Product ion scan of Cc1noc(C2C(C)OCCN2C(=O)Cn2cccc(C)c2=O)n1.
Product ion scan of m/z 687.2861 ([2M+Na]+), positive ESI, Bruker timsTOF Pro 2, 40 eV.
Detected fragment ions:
{"mz_values": [158.132,187.051,355.138], "intensity_values": [3,10,100]}
CCS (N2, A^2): 243.1
